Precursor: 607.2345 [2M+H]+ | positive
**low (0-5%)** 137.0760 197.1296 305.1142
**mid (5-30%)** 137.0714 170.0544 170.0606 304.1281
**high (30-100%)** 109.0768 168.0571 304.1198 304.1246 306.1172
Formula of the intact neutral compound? C16H18ClN3O
Determine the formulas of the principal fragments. 170.0606 C11H8NO+; 168.0571 C9H11ClN+; 109.0768 C6H9N2+
Deduced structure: Cc1n[nH]c(C)c1CC(=O)N1CCc2cccc(Cl)c2C1
Instrument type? Bruker timsTOF Pro 2
Collision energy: 60 eV
CCS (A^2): 254.4
